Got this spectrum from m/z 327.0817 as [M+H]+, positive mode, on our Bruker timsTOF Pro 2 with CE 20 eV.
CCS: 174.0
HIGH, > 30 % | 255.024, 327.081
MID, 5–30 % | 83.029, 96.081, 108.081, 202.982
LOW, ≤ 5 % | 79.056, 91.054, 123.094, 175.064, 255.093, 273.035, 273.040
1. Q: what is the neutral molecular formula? C14H15FN2O4S
2. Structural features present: carboxylic acid, nitrile, sulfonamide, benzene ring, aryl fluoride
3. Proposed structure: c1(C(=O)O)ccc(S(=O)(=O)N(CCC#N)CC2CC2)c(F)c1
